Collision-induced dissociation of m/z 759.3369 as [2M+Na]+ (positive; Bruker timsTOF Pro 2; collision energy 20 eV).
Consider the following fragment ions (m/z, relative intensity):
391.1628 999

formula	C21H24N2O4
